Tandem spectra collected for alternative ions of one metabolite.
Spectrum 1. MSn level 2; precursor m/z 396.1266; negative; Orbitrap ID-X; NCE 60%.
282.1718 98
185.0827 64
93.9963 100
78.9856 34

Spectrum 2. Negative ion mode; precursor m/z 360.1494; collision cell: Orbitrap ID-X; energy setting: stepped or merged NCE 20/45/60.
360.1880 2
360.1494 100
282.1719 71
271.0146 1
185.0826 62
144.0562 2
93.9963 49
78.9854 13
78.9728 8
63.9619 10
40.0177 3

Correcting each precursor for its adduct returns 361.1572 from 396.1266 as [M+Cl]-, 361.1567 from 360.1494 as [M-H]-.
Formula: C17H23N5O2S
Fragments: from the [M-H]- precursor, 282.1719 C16H20N5-; 185.0826 C10H9N4-; 93.9963 CH4NO2S-; 78.9854 CH3O2S-; 63.9619 O2S-
Smiles: Cc1nc(NC2CCCC2CNS(C)(=O)=O)cc(-c2ccccn2)n1
